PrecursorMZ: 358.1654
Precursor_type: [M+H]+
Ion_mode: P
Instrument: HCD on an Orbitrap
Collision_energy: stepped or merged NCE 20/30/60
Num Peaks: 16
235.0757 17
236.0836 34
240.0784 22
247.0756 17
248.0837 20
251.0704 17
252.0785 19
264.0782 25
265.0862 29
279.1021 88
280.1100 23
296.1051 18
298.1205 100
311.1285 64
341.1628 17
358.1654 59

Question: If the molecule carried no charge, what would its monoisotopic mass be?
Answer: 357.1576
Question: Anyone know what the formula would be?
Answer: C20H23NO5
Question: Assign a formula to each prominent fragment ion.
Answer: 311.1285 C19H19O4+, 298.1205 C18H18O4+, 279.1021 C18H15O3+
Question: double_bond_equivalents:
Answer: 10
Question: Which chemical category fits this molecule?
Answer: Aporphines
Question: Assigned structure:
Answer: COc1cc2c(cc1O)CC1c3c(cc(OC)c(OC)c3-2)CC[N+]1(C)[O-]
Question: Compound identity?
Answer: Rogersine beta-N-oxide
